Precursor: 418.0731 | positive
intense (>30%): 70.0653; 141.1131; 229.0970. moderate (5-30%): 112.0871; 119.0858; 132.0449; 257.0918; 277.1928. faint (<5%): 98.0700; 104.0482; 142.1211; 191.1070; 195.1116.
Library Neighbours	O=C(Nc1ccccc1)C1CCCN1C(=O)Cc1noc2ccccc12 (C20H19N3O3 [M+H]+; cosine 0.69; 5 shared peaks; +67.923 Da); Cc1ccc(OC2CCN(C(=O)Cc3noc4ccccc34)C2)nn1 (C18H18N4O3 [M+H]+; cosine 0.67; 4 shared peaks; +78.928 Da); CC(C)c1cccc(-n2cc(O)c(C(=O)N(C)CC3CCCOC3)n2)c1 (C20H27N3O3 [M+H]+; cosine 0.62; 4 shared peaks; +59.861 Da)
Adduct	[M+H]+
Candidate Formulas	C20H17Cl2N3O3 (+2.7 ppm), C13H13ClF5N5O3 (+7.5 ppm), C12H22ClFN5O2PS2 (+7.9 ppm); 243 CHNOPSFCl formulas within 10 ppm
Formula	C20H17Cl2N3O3
Smiles	O=C(Nc1ccc(Cl)cc1Cl)C1CCCN1C(=O)Cc1noc2ccccc12
Name	1-[2-(1,2-benzoxazol-3-yl)acetyl]-N-(2,4-dichlorophenyl)pyrrolidine-2-carboxamide
Instrument	Bruker timsTOF Pro 2
Collision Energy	20/40/60 eV combined
Ccs	205.7
